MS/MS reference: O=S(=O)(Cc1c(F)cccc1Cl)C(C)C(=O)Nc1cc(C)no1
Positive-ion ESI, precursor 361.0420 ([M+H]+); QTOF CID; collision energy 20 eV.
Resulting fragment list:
moz = { 99.056, 143.007, 297.081, 361.042, 154.074, 226.043, 82.029, 98.048, 225.058 };
rel = { 100, 78, 67, 58, 35, 25, 7, 7, 5 };
